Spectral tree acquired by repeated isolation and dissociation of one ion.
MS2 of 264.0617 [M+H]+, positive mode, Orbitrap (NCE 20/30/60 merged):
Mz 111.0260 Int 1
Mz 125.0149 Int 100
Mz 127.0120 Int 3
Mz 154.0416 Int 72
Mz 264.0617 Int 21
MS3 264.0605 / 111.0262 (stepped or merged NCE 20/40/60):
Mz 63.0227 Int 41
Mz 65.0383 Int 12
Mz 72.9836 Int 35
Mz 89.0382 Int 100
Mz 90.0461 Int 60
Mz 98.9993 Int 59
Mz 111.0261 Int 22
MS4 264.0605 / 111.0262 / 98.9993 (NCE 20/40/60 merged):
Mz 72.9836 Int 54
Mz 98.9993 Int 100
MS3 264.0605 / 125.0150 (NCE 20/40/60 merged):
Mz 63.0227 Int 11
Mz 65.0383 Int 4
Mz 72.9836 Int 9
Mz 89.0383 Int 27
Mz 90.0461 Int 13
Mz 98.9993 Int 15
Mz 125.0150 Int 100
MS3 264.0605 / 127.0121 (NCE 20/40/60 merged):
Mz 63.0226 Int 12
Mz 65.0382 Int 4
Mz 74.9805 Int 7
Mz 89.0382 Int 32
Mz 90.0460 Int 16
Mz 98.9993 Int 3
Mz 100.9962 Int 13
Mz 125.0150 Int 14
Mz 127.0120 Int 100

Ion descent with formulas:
C14H15ClNS+, minus C8H8ClN gives C6H7S+
C14H15ClNS+, minus C7H9NS gives C7H6Cl+
Q: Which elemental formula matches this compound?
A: C14H14ClNS
Q: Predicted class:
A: Thienopyridines
Q: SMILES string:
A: Clc1ccccc1CN1CCc2sccc2C1
Q: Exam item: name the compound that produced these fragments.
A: ticlopidine
